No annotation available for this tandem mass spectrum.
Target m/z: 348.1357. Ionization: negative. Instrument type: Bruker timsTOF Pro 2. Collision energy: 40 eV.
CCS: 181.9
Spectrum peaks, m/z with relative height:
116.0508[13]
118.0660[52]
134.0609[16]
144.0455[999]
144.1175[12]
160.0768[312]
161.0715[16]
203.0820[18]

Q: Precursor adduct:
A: [M-H]-
Q: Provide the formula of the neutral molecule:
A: C20H19N3O3
Q: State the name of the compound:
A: N-[1-(3-acetamidophenyl)ethyl]-1-oxo-1,2-dihydroisoquinoline-3-carboxamide
Q: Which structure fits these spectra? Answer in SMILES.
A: CC(=O)Nc1cccc(C(C)NC(=O)c2cc3ccccc3c(=O)[nH]2)c1
